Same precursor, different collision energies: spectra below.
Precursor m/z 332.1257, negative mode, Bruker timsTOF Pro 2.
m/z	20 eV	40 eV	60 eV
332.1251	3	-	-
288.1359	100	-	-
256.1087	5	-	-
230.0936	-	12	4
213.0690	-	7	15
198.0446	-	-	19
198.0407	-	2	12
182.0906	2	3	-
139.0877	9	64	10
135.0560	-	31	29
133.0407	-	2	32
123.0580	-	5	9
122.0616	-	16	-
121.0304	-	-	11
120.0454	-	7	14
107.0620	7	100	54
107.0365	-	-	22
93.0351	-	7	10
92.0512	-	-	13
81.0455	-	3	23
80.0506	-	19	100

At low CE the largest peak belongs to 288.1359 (C15H18N3O3-); by high CE, 80.0506 (C5H6N-) is largest.
Q: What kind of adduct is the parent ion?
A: [M-H]-
Q: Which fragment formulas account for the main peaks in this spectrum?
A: 288.1359 C15H18N3O3-, 230.0936 C12H12N3O2-, 213.0690 C12H9N2O2-, 198.0446 C11H6N2O2-, 139.0877 C7H11N2O-, 135.0560 C7H7N2O-, 133.0407 C7H5N2O-, 122.0616 C7H8NO-
Q: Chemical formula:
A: C16H19N3O5
Q: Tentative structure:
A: COCCn1ncc(C(=O)N2CCc3occc3C2C(=O)O)c1C
